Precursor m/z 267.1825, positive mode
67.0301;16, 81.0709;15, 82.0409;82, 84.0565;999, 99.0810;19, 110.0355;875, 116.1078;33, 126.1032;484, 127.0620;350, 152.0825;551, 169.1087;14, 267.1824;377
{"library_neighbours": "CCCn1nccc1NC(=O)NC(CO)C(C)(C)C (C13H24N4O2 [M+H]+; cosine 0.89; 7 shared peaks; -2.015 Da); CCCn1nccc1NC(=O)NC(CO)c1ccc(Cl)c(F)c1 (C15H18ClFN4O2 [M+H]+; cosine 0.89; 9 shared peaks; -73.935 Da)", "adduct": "[M+H]+", "formula": "C13H22N4O2", "precursor_ion": "C13H23N4O2+", "smiles": "CC(C)n1nccc1NC(=O)NC1(C)CCOCC1", "instrument": "Bruker timsTOF Pro 2", "collision_energy": "stepped 20/40/60 eV", "ccs": "167.9"}
